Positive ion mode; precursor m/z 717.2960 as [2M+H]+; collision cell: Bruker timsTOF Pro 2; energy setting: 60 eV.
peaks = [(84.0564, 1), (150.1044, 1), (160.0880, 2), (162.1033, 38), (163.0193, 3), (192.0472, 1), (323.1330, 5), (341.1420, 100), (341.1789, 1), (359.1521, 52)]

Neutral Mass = 358.1441
Formula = C18H19FN4O3
Precursor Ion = C36H39F2N8O6+
Smiles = Cn1cnnc1C1CC(O)C(CNC(=O)c2cc3cccc(F)c3o2)C1
